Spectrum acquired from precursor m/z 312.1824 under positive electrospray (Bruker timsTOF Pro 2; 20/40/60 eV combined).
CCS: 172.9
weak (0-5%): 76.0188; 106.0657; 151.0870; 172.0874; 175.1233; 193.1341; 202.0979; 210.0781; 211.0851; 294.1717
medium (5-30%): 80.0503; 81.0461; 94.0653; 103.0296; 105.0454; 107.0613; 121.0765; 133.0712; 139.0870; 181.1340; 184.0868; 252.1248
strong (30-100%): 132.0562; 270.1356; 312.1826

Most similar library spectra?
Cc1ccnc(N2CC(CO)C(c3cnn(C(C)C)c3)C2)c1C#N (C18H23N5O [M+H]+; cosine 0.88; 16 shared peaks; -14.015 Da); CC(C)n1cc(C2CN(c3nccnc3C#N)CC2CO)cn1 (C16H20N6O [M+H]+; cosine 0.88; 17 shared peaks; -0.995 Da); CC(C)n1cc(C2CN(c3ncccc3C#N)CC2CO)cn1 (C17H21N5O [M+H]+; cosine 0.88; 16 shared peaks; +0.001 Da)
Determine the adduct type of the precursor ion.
[M+H]+
What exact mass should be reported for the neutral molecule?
311.1746
Possible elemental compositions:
C14H30FNOS2 (-0.5 ppm), C17H21N5O (+1.6 ppm), C17H29NS2 (+3.2 ppm), C12H21F4N5 (+5.8 ppm), C16H25NO5 (+5.9 ppm); 20 CHNOPSFCl formulas within 10 ppm
Which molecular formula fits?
C17H21N5O
Annotate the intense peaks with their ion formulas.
270.1356 C14H16N5O+; 181.1340 C10H17N2O+; 132.0562 C7H6N3+; 121.0765 C7H9N2+; 103.0296 C6H3N2+
Molecular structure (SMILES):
CC(C)n1cc(C2CN(c3cccc(C#N)n3)CC2CO)cn1
